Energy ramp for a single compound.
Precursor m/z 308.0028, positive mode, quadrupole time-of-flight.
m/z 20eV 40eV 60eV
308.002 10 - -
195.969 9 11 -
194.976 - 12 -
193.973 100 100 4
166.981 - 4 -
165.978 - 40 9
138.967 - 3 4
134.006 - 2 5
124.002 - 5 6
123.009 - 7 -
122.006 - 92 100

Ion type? [M+H]+. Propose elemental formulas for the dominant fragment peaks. 165.978 C7H4NS2+. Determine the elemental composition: C11H8F3NO2S2. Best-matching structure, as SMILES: CC(OC(=O)c1csc(-c2cccs2)n1)C(F)(F)F.
